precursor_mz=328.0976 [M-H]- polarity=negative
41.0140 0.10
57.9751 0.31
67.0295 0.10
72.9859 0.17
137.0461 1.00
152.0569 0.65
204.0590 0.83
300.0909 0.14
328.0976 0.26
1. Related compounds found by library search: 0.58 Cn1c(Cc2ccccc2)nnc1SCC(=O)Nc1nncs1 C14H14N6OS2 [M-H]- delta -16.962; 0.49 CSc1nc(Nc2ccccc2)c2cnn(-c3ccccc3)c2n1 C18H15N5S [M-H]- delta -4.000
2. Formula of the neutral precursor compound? C14H15N7OS
3. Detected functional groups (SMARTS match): amide, benzene ring
4. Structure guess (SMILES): CC(C(=O)Nc1nnc(CCc2ccccc2)s1)n1cnnn1
5. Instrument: Orbitrap ID-X
6. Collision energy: NCE 30
